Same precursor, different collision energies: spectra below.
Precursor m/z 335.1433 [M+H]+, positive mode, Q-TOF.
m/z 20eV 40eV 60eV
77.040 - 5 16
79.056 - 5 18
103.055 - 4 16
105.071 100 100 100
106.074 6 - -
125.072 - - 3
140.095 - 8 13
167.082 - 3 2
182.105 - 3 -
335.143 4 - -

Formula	C17H22N2O3S
Smiles	Cc1ccc(CS(=O)CC(=O)Nc2cc(C(C)(C)C)no2)cc1
Name	N-(3-tert-butyl-1,2-oxazol-5-yl)-2-[(4-methylphenyl)methanesulfinyl]acetamide
